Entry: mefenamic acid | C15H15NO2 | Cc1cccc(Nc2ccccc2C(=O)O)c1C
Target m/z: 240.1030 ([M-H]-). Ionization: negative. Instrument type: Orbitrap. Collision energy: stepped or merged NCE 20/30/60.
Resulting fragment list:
> 30 % at m/z 240.1021 196.1124.
5–30 % at m/z 180.0813.
≤ 5 % at m/z 194.0969 192.0813 92.0501.
